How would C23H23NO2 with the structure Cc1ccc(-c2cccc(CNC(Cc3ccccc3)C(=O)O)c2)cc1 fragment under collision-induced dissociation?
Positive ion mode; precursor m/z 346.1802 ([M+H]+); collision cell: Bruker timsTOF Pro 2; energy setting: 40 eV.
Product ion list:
{"x": [165.0705, 166.0781, 181.1017], "rel_int": [14, 28, 100]}
Ion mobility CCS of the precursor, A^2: 186.4
